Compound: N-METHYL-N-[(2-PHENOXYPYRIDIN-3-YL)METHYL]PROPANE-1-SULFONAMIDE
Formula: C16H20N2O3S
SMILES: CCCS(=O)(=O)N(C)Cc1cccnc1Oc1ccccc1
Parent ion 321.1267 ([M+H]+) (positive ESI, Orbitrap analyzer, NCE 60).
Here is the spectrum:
Ion m/z	I	ion
96.044	13	C5H6NO+
106.065	13	C7H8N+
108.044	10	C6H6NO+
109.052	12	C6H7NO+
128.062	13
129.070	92
156.081	76	C11H10N+
163.039	14
166.065	16	C12H8N+
183.068	22	C12H9NO+
184.076	100	C12H10NO+
199.087	46	C12H11N2O+
